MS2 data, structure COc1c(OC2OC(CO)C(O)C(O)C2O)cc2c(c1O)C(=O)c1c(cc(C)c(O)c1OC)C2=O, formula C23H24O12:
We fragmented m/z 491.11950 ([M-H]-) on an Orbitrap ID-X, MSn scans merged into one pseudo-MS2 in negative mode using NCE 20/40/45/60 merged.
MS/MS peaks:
{"ms2": [[491.11961,90],[313.03472,100],[298.01127,65],[285.04002,76],[270.01642,63],[242.02176,81],[214.02702,51],[186.03216,37]]}
